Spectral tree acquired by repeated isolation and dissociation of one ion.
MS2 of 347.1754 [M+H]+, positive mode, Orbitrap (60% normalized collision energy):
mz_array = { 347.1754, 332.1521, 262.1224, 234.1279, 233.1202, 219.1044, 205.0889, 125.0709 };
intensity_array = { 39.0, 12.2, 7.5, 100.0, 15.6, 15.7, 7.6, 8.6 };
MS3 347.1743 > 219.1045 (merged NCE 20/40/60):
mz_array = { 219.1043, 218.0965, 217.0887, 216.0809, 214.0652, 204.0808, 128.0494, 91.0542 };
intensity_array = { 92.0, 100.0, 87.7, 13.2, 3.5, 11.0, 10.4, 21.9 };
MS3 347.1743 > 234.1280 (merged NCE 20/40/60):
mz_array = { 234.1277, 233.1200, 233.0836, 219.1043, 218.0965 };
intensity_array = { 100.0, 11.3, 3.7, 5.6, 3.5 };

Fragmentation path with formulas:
C22H23N2O2+ -(C6H10NO2)-> C16H13N+
C22H23N2O2+ -(C5H7NO2)-> C17H16N+
- Deduce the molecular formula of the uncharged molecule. C22H22N2O2
- Connectivity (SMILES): CCc1ccc(-c2cc(C(=O)N3CCOCC3)c3ccccc3n2)cc1
